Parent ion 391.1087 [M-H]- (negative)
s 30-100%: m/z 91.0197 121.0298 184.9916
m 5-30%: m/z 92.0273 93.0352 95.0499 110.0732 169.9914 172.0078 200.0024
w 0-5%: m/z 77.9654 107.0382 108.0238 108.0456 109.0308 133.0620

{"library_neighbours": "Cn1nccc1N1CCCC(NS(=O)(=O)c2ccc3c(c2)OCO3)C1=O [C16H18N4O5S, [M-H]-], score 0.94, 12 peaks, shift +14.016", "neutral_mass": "392.1154", "formula": "C17H20N4O5S", "fragments": "200.0024 C7H6NO4S-, 184.9916 C7H5O4S-, 121.0298 C7H5O2-, 95.0499 C6H7O-, 91.0197 C6H3O-", "groups": "lactam, sulfonamide, benzene ring, pyrazole", "smiles": "Cc1cc(N2CCCC(NS(=O)(=O)c3ccc4c(c3)OCO4)C2=O)n(C)n1", "instrument": "Bruker timsTOF Pro 2", "collision_energy": "60 eV", "ccs": "192.2"}
